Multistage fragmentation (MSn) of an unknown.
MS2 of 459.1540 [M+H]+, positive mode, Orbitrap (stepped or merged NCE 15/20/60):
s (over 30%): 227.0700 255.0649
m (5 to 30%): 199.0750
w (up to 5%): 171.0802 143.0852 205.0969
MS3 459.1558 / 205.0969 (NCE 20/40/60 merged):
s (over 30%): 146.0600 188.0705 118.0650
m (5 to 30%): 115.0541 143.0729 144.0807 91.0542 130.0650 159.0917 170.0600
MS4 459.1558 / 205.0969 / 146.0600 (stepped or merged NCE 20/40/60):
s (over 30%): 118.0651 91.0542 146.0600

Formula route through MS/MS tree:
C26H23N2O6+, minus C15H10O4 gives C11H13N2O2+, minus C2H5NO gives C9H8NO+
formula	C26H22N2O6
smiles	Cc1coc2cc3oc(=O)c(CC(=O)NC(Cc4c[nH]c5ccccc45)C(=O)O)c(C)c3cc12
name	EiM07-29544
